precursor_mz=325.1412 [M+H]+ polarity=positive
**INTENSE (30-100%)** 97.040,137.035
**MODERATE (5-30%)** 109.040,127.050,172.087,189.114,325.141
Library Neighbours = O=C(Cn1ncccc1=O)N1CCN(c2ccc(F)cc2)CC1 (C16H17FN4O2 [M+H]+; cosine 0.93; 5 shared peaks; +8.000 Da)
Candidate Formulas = C16H16N6O2 (+1.4 ppm), C10H22Cl2N8 (-1.6 ppm), C15H20F4O3 (-2.9 ppm), C15H26ClFO2S (+4.1 ppm); 28 CHNOPSFCl formulas within 5 ppm
Formula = C16H16N6O2
Precursor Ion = C16H17N6O2+
Rdbe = 12
Smiles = Cn1nccc1-c1cncc(CNC(=O)Cn2ncccc2=O)c1
Instrument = Orbitrap ID-X
Collision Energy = 30% (normalized)
